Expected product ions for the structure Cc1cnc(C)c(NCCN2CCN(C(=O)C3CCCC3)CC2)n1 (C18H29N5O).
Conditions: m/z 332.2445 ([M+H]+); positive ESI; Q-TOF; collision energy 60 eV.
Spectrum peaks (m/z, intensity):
strong (>30%): 80.0496 [C5H6N+] 107.0606 [C6H7N2+] 150.1030 [C8H12N3+]
medium (5-30%): 69.0702 [C5H9+] 113.1074 [C6H13N2+] 123.0921 [C7H11N2+]
weak (<5%): 166.1226 [C10H16NO+]
CCS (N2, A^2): 186.8
